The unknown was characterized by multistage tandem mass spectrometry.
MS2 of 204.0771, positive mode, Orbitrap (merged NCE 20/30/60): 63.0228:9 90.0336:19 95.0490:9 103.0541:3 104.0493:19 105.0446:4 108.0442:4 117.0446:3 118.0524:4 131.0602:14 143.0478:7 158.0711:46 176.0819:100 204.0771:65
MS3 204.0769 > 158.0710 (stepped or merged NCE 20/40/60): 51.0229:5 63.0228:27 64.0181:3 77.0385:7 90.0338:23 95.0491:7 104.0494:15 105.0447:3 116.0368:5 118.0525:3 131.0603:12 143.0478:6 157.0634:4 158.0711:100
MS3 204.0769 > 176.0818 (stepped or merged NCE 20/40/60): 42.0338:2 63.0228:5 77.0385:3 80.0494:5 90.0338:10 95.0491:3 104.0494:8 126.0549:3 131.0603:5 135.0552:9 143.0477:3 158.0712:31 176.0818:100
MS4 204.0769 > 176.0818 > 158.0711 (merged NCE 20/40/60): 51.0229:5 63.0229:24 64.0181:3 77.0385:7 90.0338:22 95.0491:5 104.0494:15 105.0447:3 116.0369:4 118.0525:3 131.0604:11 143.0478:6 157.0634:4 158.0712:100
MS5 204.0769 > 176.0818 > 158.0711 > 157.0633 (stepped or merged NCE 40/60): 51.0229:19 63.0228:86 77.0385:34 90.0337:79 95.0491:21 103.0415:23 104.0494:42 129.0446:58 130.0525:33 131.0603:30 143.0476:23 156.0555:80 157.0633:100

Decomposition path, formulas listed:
C10H10N3O2+ -(CH2O2)-> C9H8N3+
C10H10N3O2+ -(CO)-> C9H10N3O+ -(H2O)-> C9H8N3+ -(H)-> C9H7N3+
{"adduct": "[M+H]+", "formula": "C10H9N3O2", "smiles": "Cn1cc(-c2ccc(C(=O)O)nc2)cn1"}
